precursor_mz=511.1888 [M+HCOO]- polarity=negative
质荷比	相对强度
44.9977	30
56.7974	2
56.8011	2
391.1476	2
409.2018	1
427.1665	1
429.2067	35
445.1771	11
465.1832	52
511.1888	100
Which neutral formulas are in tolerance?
C24H29F3N2O2S (+0.9 ppm), C16H33F2N2O9P (+3.1 ppm), C25H32ClFO5 (-3.5 ppm), C19H32F2N4O3S2 (+4.7 ppm); 121 CHNOPSFCl formulas within 5 ppm
Which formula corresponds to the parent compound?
C25H32ClFO5
Which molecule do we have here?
Clobetasol propionate
Enter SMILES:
CCC(=O)OC1(C(=O)CCl)C(C)CC2C3CCC4=CC(=O)C=CC4(C)C3(F)C(O)CC21C
Instrument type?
Orbitrap ID-X
CE:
15% (normalized)
